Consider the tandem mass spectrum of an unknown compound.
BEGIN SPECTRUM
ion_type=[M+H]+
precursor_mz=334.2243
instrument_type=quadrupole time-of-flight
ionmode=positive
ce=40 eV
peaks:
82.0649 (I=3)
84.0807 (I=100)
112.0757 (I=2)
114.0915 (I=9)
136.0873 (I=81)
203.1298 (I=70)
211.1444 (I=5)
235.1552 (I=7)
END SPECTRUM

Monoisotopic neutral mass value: 333.2165
Determine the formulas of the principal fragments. 235.1552 C12H19N4O+, 203.1298 C11H15N4+, 136.0873 C7H10N3+, 114.0915 C6H12NO+, 84.0807 C5H10N+
Composition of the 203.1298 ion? C11H15N4+
Composition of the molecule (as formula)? C17H27N5O2
Which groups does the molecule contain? amide, methoxy, tertiary amine, pyrrolidine
Deduced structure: COC1CC(C(=O)N2CCCC2)N(Cc2nnc3n2CCCC3)C1
